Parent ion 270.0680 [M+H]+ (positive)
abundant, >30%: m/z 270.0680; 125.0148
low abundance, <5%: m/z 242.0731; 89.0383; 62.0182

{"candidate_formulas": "C16H12ClNO (-0.1 ppm), C6H10ClF2N7O (+1.4 ppm), C14H8FN3O2 (+2.5 ppm), C7H16N3O4PS (+3.0 ppm); 14 CHNOPSFCl formulas within 5 ppm", "formula": "C16H12ClNO", "precursor_ion": "C16H13ClNO+", "fragments": "125.0148 C7H6Cl+; 89.0383 C7H5+", "class": "N-alkylindoles", "smiles": "O=Cc1cn(Cc2ccc(Cl)cc2)c2ccccc12", "name": "Oncrasin-1", "instrument": "Orbitrap ID-X", "collision_energy": "stepped or merged NCE 20/30/60"}
